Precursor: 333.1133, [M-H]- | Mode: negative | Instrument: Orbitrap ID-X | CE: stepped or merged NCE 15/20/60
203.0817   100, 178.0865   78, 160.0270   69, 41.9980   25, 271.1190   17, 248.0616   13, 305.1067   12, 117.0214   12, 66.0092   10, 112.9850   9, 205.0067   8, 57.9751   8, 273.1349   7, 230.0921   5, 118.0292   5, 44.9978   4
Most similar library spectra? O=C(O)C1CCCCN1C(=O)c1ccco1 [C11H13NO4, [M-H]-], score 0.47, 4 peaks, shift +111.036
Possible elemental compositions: C10H23FN2O7S (-1.3 ppm), C14H18N6O2S (-1.9 ppm), C10H21ClF2N4O4 (-4.1 ppm); 38 CHNOPSFCl formulas within 5 ppm
Give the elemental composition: C14H18N6O2S
What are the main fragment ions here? 178.0865 C10H12NO2-; 66.0092 C2N3-; 41.9980 CNO-
What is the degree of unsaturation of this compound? 9
What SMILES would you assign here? CCCOc1ccc(C(=O)NC(=S)Nc2nnn(CC)n2)cc1
